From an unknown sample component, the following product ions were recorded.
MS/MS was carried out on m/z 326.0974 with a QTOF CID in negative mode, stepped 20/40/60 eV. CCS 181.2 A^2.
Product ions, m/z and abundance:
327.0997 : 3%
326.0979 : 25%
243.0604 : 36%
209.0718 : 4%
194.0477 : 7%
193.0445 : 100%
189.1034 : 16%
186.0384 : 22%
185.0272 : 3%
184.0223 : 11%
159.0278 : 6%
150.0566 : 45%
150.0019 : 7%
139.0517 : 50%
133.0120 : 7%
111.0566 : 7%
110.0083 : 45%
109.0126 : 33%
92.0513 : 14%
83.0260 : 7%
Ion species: [M-H]-. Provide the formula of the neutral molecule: C17H17N3O2S. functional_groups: amide; benzene ring; pyridine. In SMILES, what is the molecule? C=CCNC(=O)CNC(=O)c1cccnc1Sc1ccccc1.
